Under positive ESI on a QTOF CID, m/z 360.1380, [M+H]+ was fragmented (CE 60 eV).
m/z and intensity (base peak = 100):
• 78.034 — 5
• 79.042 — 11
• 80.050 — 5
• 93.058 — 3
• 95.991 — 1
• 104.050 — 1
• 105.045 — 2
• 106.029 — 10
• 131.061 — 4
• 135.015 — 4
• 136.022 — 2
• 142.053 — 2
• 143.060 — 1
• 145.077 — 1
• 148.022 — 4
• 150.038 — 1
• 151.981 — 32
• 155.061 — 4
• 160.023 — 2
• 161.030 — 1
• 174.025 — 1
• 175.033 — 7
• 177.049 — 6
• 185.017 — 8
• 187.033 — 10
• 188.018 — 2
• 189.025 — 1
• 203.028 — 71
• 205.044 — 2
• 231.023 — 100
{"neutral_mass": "359.1304", "precursor_ion": "C18H22N3O3S+", "fragments": "231.023 C11H7N2O2S+, 203.028 C10H7N2OS+, 187.033 C10H7N2S+, 151.981 C6H2NO2S+, 79.042 C5H5N+", "formula": "C18H21N3O3S", "rdbe": "10", "groups": "amide; pyridine; thiophene", "smiles": "c1cc(NC(=O)c2ccncc2)c(C(=O)NC2CCOC(C)(C)C2)s1"}
